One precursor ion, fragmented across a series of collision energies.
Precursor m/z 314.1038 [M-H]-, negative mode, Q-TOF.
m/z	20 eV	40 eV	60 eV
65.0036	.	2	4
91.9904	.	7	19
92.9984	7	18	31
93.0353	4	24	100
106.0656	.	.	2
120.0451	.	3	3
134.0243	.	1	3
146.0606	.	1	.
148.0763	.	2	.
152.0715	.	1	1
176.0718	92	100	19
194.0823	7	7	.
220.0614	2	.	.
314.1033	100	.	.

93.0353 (C6H5O-) becomes the base peak at high energy, while 314.1033 (C17H16NO5-) holds that role at low energy.
FRAGMENTS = 176.0718 C10H10NO2-; 93.0353 C6H5O-; 92.9984 C5HO2-; 91.9904 C5O2-
FORMULA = C17H17NO5
SMILES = O(c1ccccc1)c1ccc(C(=O)N2CCCCC2C(=O)O)o1
